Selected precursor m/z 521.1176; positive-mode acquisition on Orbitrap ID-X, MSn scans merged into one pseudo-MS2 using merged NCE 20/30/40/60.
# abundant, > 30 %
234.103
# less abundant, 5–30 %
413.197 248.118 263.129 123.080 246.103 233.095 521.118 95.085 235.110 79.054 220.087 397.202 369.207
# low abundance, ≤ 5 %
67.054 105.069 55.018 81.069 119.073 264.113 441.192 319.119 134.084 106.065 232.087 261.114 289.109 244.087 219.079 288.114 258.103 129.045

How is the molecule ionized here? [M+H]+
Predicted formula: C26H25BrN4O3
Candidate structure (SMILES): C1CCCC2(C1)C(=O)C(Br)=C2NC(Cc1ccc(Nc2nccc3ccncc23)cc1)C(=O)O
Identified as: Zaurategrast
